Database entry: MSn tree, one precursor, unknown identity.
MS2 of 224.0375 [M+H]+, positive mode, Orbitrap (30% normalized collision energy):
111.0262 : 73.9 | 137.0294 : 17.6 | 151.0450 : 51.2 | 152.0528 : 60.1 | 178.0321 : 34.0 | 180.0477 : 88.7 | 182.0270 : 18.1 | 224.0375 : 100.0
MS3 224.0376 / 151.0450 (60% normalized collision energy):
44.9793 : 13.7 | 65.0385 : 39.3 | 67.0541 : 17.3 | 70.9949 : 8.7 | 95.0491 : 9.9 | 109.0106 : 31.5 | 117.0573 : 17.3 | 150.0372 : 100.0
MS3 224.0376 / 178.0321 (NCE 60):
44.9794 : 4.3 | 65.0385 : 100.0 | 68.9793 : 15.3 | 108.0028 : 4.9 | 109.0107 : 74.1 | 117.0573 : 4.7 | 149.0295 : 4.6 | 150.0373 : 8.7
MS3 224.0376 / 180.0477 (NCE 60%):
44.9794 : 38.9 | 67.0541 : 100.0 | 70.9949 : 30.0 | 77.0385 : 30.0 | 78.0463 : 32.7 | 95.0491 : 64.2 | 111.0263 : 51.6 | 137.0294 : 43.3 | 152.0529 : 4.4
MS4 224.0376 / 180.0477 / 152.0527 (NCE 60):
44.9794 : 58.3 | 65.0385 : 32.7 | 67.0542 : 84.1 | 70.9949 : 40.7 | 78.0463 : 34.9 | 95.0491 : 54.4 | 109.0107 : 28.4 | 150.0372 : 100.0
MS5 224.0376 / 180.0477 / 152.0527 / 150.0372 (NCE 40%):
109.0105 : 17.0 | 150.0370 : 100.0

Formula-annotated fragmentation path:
C10H10NO3S+, minus C2HO3 gives C8H9NS+
C10H10NO3S+, minus CH2O2 gives C9H8NOS+
C10H10NO3S+, minus CO2 gives C9H10NOS+, minus CO gives C8H10NS+, minus H2 gives C8H8NS+
formula	C10H9NO3S
smiles	Cc1nc(-c2cc(C(=O)O)oc2C)cs1
